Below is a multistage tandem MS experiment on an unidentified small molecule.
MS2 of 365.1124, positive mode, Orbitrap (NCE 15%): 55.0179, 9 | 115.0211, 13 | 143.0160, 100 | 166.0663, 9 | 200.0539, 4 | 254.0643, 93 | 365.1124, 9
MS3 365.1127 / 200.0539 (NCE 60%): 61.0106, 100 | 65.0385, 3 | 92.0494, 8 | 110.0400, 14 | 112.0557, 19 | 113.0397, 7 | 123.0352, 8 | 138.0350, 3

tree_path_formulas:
C18H19F2N2O2S+, minus C9H8FNO gives C9H11FNOS+
adduct: [M+H]+
formula: C18H18F2N2O2S
smiles: O=C(CCSCCC(=O)Nc1cccc(F)c1)Nc1cccc(F)c1
